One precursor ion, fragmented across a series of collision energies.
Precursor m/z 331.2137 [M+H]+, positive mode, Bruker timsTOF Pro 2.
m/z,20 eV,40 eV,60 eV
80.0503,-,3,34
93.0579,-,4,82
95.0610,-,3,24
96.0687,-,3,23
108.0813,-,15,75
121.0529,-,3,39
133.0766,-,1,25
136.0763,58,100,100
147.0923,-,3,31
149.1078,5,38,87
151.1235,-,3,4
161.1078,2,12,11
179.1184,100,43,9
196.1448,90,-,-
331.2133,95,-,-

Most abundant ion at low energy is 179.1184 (C10H15N2O+); at high energy it is 136.0763 (C8H10NO+).
{"fragments": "196.1448 C10H18N3O+; 179.1184 C10H15N2O+; 161.1078 C10H13N2+; 149.1078 C9H13N2+; 147.0923 C9H11N2+; 136.0763 C8H10NO+; 133.0766 C8H9N2+; 108.0813 C7H10N+", "formula": "C18H26N4O2", "smiles": "c1cc(C(=O)NC(c2nccn2C)C2CCOCC2)c(C(C)C)[nH]1"}
